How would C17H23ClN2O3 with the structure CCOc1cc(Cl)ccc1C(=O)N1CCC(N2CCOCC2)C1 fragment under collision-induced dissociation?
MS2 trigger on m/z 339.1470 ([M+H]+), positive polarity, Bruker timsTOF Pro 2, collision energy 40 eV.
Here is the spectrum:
LOW (≤ 5 %): 119.050 [C8H7O+] / 99.000 [C5H4Cl+] / 127.032 [C7H8Cl+] / 126.995 [C6H4ClO+] / 147.045 [C9H7O2+] / 137.015 [C8H6Cl+]
MID (5–30 %): 165.011 [C9H6ClO+] / 91.055 [C7H7+] / 120.057
HIGH (> 30 %): 154.990 [C7H4ClO2+] / 155.026 [C8H8ClO+] / 183.021 [C9H8ClO2+]
